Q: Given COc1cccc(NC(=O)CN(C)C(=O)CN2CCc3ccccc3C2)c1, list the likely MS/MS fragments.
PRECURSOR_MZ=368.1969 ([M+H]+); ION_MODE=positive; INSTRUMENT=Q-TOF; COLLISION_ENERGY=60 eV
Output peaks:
MAJOR (30-100%): 117.0708 [C9H9+]	146.0974 [C10H12N+]
MODERATE (5-30%): 91.0548 [C7H7+]	105.0707 [C8H9+]	115.0551 [C9H7+]	119.0864 [C9H11+]	130.0661 [C9H8N+]	131.0738 [C9H9N+]	144.0816 [C10H10N+]
MINOR (0-5%): 129.0707 [C10H9+]
